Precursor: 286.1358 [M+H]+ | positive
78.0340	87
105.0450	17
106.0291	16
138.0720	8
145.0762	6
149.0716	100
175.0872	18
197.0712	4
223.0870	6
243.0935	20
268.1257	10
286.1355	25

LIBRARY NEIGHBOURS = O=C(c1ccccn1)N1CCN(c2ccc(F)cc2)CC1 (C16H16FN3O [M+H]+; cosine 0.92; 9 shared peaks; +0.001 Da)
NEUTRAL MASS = 285.1277
FORMULA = C16H16FN3O
GROUPS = amide, aniline nitrogen, benzene ring, pyridine, piperazine, aryl fluoride
SMILES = O=C(c1ccccn1)N1CCN(c2ccccc2F)CC1
INSTRUMENT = Bruker timsTOF Pro 2
COLLISION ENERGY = stepped 20/40/60 eV
CCS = 164.3
